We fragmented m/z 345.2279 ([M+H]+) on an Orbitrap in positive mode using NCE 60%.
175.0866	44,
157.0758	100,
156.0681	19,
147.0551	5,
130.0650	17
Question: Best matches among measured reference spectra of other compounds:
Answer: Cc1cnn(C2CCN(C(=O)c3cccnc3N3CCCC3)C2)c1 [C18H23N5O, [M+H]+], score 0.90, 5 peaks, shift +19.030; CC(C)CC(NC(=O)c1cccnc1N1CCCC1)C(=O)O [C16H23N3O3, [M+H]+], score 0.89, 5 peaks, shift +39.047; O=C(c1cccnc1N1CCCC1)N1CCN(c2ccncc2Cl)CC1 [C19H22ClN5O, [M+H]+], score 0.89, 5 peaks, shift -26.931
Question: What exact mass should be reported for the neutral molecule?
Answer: 344.2212
Question: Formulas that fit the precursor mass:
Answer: C16H32ClF3N2 (0.0 ppm), C19H28N4O2 (-1.8 ppm), C14H28F4N4O (+2.0 ppm), C14H31F3N4S (-4.4 ppm); 12 CHNOPSFCl formulas within 5 ppm
Question: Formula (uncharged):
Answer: C19H28N4O2
Question: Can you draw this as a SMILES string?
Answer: CC(C)C(=O)NC1CCCN(C(=O)c2cccnc2N2CCCC2)C1
